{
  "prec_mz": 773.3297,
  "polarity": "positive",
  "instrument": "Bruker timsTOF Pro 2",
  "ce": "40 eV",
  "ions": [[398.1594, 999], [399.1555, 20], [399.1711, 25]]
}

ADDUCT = [2M+Na]+
FORMULA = C21H21N5O2
FRAGMENTS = 398.1594 C21H21N5NaO2+
